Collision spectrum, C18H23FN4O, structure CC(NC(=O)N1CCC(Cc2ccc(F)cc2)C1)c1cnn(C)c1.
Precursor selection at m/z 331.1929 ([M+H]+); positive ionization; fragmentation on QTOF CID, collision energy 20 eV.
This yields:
(83.0606 9) "C4H7N2+"
(109.0457 3) "C7H6F+"
(109.0764 83) "C6H9N2+"
(152.0827 12) "C7H10N3O+"
(163.0929 14) "C11H12F+"
(180.1184 5) "C11H15FN+"
(206.0984 100) "C12H13FNO+"
(223.1244 33) "C12H16FN2O+"
(249.1404 61) "C14H18FN2O+"
(331.1926 66) "C18H24FN4O+"
Collision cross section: 177.2
